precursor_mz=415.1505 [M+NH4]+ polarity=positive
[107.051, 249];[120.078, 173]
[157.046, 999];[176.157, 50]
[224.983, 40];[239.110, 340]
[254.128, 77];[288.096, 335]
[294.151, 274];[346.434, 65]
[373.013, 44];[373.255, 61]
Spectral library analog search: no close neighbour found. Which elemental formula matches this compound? C19H21F2NO4S. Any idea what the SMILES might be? CN(Cc1ccc(OC(F)F)cc1)S(=O)(=O)CCc1ccc2c(c1)CCO2. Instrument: Bruker timsTOF Pro 2. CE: 20/40/60 eV combined. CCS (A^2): 271.1.
